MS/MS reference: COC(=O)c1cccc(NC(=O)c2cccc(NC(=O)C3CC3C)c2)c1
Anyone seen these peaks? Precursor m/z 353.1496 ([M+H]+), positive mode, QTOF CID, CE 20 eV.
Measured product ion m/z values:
+++ (30-100%)	321.1241
++ (5-30%)	83.0494,120.0449,202.0865,271.1078,353.1505
+ (0-5%)	239.0822,253.0955
